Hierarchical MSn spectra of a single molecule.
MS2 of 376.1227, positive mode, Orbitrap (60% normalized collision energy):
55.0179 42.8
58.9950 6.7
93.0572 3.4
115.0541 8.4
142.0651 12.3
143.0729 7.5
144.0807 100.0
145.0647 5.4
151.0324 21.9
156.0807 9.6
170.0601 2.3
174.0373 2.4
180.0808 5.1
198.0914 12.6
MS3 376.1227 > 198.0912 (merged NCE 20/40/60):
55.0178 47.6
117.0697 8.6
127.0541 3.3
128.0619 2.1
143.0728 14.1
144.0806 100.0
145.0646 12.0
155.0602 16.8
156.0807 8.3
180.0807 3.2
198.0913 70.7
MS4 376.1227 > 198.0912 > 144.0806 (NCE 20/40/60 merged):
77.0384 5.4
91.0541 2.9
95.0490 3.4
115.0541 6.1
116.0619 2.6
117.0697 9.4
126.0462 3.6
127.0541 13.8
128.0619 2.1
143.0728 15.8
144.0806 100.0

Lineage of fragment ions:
C20H18N5OS+ -(C7H6N4S)-> C13H12NO+ -(C3H2O)-> C10H10N+
Precursor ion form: [M+H]+. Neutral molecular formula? C20H17N5OS. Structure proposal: O=C(CCSc1nnnn1-c1ccccc1)Nc1cccc2ccccc12. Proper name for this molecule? N-(naphthalen-1-yl)-3-[(1-phenyl-1H-tetrazol-5-yl)sulfanyl]propanamide.
